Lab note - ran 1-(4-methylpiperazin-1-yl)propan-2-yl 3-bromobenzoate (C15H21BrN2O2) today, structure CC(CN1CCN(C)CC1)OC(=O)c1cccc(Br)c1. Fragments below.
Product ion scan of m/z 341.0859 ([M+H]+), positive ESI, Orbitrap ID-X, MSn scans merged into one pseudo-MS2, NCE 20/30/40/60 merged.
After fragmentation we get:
[341.0858,100] "C15H22BrN2O2+"; [240.9859,43] "C10H10BrO2+"; [182.9551,18]; [182.9439,75] "C7H4BrO+"; [172.9596,14] "C6H6BrO+"; [141.1384,77] "C8H17N2+"; [126.1149,3] "C7H14N2+"; [98.0962,22] "C6H12N+"; [98.0836,6] "C5H10N2+"; [97.0757,2] "C5H9N2+"; [94.0412,5] "C6H6O+"; [84.0805,3] "C5H10N+"; [76.0306,18] "C6H4+"; [75.0228,8] "C6H3+"; [70.0649,39] "C4H8N+"; [58.0649,7] "C3H8N+"; [56.0493,6] "C3H6N+"; [50.0151,2] "C4H2+"; [42.0337,7] "C2H4N+"
